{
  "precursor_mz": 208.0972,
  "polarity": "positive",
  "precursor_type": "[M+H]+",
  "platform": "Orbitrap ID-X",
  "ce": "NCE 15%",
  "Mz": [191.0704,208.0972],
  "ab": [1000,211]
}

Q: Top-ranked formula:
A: C11H13NO3
Q: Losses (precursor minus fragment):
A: H3N (ammonia) to 191.0704
Q: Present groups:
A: amide; methoxy; benzene ring
Q: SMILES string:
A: COc1ccc(C=CC(N)=O)cc1OC
Q: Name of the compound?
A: 3,4-Dimethoxycinnamamide
